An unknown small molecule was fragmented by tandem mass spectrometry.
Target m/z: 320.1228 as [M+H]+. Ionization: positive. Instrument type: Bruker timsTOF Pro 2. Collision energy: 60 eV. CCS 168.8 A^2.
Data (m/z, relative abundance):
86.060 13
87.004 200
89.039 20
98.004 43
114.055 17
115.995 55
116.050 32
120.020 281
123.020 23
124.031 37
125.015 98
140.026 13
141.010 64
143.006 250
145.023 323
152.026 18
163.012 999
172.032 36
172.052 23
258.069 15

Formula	C13H16F3N3O3
Groups	carboxylic acid; amide; pyrrolidine; pyrazole; trifluoromethyl
Smiles	CC(C)n1ncc(C(=O)N2CCC(C(=O)O)C2)c1C(F)(F)F
